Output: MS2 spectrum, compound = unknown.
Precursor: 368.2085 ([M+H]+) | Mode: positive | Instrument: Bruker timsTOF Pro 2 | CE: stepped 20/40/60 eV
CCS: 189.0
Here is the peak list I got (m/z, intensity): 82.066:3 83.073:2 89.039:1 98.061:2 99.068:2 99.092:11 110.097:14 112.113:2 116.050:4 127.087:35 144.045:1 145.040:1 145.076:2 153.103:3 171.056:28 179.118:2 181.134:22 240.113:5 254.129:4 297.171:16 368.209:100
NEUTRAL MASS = 367.2008
PRECURSOR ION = C20H26N5O2+
FRAGMENTS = 297.171 C17H21N4O+; 181.134 C10H17N2O+; 171.056 C10H7N2O+; 127.087 C6H11N2O+; 110.097 C7H12N+
FORMULA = C20H25N5O2
RDBE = 11
GROUPS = amide, lactam, tertiary amine, benzene ring, piperidine, pyrazole
SMILES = O=C1C(N2CCC(NC(=O)c3ccnn3-c3ccccc3)CC2)CCN1C
